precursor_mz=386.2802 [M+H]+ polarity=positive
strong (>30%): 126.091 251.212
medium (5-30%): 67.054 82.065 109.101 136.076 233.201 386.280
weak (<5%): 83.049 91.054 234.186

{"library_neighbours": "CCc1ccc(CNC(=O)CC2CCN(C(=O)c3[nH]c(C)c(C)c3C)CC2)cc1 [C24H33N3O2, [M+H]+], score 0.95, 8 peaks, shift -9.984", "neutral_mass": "385.2729", "formula": "C23H35N3O2", "fragments": "251.212 C15H27N2O+; 233.201 C15H25N2+; 136.076 C8H10NO+; 126.091 C7H12NO+; 109.101 C8H13+; 83.049 C5H7O+; 82.065 C5H8N+; 67.054 C5H7+", "groups": "amide, piperidine", "smiles": "Cc1[nH]c(C(=O)N2CCC(CC(=O)NCCC3=CCCCC3)CC2)c(C)c1C", "name": "N-[2-(CYCLOHEX-1-EN-1-YL)ETHYL]-2-[1-(3,4,5-TRIMETHYL-1H-PYRROLE-2-CARBONYL)PIPERIDIN-4-YL]ACETAMIDE", "instrument": "Orbitrap ID-X", "collision_energy": "merged NCE 15/20/60"}
